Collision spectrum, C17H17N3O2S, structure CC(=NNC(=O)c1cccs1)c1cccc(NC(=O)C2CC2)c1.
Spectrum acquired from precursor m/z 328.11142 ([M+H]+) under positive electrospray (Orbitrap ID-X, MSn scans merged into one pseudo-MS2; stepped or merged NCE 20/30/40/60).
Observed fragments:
#Ion m/z;Int.;label
41.03856;0.05;C3H5+
65.03841;0.03;
69.03327;0.31;C4H5O+
82.99491;0.14;C4H3S+
92.04929;0.04;C6H6N+
94.02843;0.03;
98.00574;0.02;C4H4NS+
105.06958;0.02;
110.98980;1.00;C5H3OS+
115.05400;0.03;
117.05704;0.06;C8H7N+
125.01663;0.08;C5H5N2S+
132.04410;0.02;C8H6NO+
133.07586;0.02;C8H9N2+
160.07552;0.04;C10H10NO+
176.08182;0.08;C9H10N3O+
178.08622;0.03;
201.10208;0.61;C12H13N2O+
260.08507;0.07;C13H14N3OS+
328.11109;0.52;C17H18N3O2S+
